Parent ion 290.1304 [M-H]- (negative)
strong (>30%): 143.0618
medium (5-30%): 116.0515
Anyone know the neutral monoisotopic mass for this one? 291.1372
Composition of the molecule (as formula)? C18H17N3O
Calculated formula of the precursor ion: C18H16N3O-
Predicted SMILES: O=C(CCCc1ccccn1)Nc1cnc2ccccc2c1
Name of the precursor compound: 4-(pyridin-2-yl)-N-(quinolin-3-yl)butanamide
Instrument: Bruker timsTOF Pro 2
Which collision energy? 40 eV
CCS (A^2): 174.8
